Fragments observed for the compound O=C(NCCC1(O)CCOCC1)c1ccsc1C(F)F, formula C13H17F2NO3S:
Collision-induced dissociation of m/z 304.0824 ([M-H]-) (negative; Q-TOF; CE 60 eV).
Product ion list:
abundant | 92.981; 112.987
less abundant | 78.999; 86.971; 135.987
low abundance | 66.999; 82.996; 107.991; 134.007; 136.023
Ion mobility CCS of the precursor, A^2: 167.2
